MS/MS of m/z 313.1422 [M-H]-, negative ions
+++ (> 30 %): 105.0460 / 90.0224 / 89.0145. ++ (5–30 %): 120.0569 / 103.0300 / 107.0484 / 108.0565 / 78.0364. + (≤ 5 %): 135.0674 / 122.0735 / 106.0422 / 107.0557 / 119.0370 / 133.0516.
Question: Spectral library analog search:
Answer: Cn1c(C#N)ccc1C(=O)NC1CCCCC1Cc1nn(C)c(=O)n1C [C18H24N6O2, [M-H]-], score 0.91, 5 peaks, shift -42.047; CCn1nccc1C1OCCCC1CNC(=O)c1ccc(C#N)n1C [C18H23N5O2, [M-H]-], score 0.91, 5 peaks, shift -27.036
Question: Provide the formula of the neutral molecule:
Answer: C15H18N6O2
Question: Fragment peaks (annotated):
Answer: 135.0674 C6H7N4-, 120.0569 C6H6N3-, 108.0565 C5H6N3-, 105.0460 C6H5N2-, 103.0300 C6H3N2-, 90.0224 C5H2N2-, 89.0145 C5HN2-, 78.0364 C5H4N-
Question: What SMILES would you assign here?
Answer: CN(CC1OCCC1c1ncn[nH]1)C(=O)c1ccc(C#N)n1C
Question: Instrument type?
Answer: Bruker timsTOF Pro 2
Question: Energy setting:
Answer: 60 eV
Question: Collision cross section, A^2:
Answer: 173.3
